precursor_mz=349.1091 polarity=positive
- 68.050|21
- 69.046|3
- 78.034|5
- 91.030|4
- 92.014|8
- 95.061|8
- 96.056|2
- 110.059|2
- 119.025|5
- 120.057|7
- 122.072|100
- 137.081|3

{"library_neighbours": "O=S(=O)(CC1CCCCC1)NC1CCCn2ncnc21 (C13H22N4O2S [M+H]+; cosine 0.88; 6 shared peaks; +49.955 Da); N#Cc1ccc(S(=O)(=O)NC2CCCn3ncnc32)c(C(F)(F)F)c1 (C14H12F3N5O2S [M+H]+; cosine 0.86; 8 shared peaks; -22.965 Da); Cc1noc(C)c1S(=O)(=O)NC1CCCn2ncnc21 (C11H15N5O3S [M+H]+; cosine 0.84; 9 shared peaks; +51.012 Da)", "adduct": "[M+H]+", "candidate_formulas": "C9H11F3N10O2 (-0.1 ppm), C12H10F2N10O (+3.2 ppm), C14H16N6O3S (+3.9 ppm); 100 CHNOPSFCl formulas within 10 ppm", "formula": "C14H16N6O3S", "precursor_ion": "C14H17N6O3S+", "groups": "sulfonamide; pyridine", "smiles": "CCc1noc2ncc(S(=O)(=O)NC3CCCn4ncnc43)cc12", "instrument": "Bruker timsTOF Pro 2", "collision_energy": "60 eV", "ccs": "183.9"}
